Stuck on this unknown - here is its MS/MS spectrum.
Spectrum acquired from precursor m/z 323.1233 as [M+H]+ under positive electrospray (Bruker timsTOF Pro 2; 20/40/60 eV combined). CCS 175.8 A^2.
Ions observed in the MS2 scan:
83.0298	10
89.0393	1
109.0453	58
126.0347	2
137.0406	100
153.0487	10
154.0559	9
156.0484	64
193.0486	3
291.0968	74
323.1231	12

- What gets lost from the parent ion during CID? CH4O (methanol) to 291.0968
- Best-fit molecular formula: C16H19FN2O2S
- Structure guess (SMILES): N(C)(Cc1csc(C(C)OC)n1)C(=O)c1ccc(F)c(C)c1
